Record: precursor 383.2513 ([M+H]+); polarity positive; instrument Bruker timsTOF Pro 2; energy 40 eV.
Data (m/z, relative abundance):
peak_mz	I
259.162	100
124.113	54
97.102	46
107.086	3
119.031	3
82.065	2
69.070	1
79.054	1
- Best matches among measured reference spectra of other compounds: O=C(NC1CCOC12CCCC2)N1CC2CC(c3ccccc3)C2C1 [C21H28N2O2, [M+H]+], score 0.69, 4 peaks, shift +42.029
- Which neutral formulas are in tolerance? C21H32F2N2O2 (+2.2 ppm), C14H35N6O4P (-4.5 ppm), C16H30F4N6 (-7.3 ppm), C12H34N10S2 (+8.1 ppm); 38 CHNOPSFCl formulas within 10 ppm
- What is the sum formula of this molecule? C21H32F2N2O2
- Parent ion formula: C21H33F2N2O2+
- Peak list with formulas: 259.162 C13H21F2N2O+, 124.113 C8H14N+, 97.102 C7H13+
- Suggested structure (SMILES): N(C(=O)C1(C(F)F)CC1)C1CC2(CCCCN2C(=O)C(C)C2CCCC2)C1
